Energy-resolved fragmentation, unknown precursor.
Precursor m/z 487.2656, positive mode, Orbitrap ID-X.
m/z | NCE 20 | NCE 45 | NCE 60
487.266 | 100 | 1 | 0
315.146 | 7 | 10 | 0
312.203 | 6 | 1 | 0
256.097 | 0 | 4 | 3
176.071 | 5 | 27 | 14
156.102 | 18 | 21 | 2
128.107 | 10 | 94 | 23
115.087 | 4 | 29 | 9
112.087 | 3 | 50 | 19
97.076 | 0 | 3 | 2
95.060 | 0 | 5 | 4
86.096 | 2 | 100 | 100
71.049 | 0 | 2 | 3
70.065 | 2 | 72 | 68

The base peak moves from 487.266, C24H35N6O5+, at the lowest energy to 86.096, C5H12N+, at the highest.
Adduct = [M+H]+
Formula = C24H34N6O5
Smiles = CC(=O)NC(CC(C)C)C(=O)NC(CCCN=C(N)N)C(=O)Nc1ccc2c(C)cc(=O)oc2c1
Name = Ac-Leu-Arg-AMC
